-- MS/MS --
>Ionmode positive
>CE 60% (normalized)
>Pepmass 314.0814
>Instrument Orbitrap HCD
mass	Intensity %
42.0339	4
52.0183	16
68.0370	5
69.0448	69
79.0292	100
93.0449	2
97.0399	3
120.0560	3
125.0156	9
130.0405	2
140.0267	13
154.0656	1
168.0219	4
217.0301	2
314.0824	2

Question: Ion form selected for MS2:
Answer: [M+H]+
Question: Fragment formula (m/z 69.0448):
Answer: C3H5N2+
Question: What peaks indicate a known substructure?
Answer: 125.0156 = chlorobenzyl
Question: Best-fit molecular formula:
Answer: C15H12ClN5O
Question: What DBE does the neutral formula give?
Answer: 12
Question: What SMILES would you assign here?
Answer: Cc1c(Cl)cccc1NC(=O)c1ccc(-n2ccnc2)nn1
